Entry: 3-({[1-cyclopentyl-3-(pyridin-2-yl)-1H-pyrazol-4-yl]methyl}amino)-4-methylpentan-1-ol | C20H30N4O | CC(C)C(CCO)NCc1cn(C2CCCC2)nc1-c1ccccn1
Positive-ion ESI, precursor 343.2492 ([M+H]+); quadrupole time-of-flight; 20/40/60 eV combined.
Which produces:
30-100%: 226.135 [C14H16N3+] / 158.072 [C9H8N3+]
5-30%: 130.066 [C9H8N+] / 343.250 [C20H31N4O+]
0-5%: 103.055
Ion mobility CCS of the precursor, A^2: 188.7
